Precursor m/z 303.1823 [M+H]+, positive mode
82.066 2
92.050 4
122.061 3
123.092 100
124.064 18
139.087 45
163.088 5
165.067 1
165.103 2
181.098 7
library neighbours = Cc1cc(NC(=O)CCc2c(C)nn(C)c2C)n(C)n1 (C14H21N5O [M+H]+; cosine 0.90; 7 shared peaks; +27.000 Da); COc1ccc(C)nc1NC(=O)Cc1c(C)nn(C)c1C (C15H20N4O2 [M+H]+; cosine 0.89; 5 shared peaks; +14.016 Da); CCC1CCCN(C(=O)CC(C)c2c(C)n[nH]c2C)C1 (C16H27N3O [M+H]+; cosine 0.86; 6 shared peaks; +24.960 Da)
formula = C16H22N4O2
fragments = 181.098 C9H13N2O2+; 163.088 C9H11N2O+; 139.087 C7H11N2O+; 124.064 C6H8N2O+; 123.092 C7H11N2+
smiles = CC(CC(=O)Nc1nc(C)ccc1OC)c1c(C)n[nH]c1C
instrument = Bruker timsTOF Pro 2
collision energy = 40 eV
ccs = 167.4
